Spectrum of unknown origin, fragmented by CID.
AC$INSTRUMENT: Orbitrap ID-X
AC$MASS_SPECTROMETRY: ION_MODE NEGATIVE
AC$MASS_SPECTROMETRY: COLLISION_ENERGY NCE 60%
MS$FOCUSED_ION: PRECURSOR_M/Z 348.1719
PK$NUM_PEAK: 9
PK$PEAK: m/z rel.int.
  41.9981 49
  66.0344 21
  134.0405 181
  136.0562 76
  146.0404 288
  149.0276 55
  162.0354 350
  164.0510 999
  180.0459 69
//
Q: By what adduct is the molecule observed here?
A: [M-H]-
Q: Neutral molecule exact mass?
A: 349.1802
Q: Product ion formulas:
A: 146.0404 C9H5FN-; 136.0562 C8H7FN-; 134.0405 C8H5FN-
Q: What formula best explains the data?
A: C18H24FN3O3
Q: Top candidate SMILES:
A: CC1(C)CN(CCNC(=O)C2CC(=O)Nc3cc(F)ccc32)CCO1
